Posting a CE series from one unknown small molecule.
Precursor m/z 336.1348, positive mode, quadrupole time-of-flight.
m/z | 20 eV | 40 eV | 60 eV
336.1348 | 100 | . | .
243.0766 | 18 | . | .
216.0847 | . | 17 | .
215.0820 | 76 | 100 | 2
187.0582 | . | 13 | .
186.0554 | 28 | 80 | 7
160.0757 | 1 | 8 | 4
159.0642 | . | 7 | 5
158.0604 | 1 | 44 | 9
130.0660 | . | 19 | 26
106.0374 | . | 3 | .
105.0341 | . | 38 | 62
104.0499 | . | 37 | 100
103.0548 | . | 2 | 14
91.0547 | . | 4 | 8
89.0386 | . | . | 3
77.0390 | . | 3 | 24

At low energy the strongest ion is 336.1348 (C19H18N3O3+), but at high energy 104.0499 (C7H6N+) outgrows it.
1. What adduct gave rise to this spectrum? [M+H]+
2. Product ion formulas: 243.0766 C13H11N2O3+, 215.0820 C12H11N2O2+, 186.0554 C11H8NO2+, 158.0604 C10H8NO+, 130.0660 C9H8N+, 105.0341 C7H5O+, 104.0499 C7H6N+, 77.0390 C6H5+
3. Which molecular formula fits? C19H17N3O3
4. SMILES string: Cc1nc(-c2ccccc2)oc1C(=O)NCC(=O)Nc1ccccc1
5. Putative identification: 2-[(4-methyl-2-phenyl-1,3-oxazol-5-yl)formamido]-N-phenylacetamide
